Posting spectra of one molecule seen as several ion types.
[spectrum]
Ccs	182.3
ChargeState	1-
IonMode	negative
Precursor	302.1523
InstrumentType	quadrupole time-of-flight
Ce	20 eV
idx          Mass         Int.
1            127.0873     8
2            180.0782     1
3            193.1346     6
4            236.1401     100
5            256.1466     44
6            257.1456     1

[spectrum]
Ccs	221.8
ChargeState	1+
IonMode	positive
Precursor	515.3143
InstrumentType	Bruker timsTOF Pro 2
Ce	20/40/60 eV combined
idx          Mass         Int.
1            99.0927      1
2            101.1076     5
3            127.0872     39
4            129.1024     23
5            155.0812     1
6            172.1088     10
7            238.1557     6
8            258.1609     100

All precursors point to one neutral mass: 257.1541 from 302.1523 as [M+HCOO]-; 257.1535 from 515.3143 as [2M+H]+.
formula	C12H20FN3O2
fragments	from the [2M+H]+ precursor, 258.1609 C12H21FN3O2+; 172.1088 C7H14N3O2+; 129.1024 C6H13N2O+; 127.0872 C6H11N2O+; 101.1076 C5H13N2+
smiles	CCN1CCN(C(=O)NC2CC(C)(F)C2)CC1=O
name	4-ethyl-N-(3-fluoro-3-methylcyclobutyl)-3-oxopiperazine-1-carboxamide
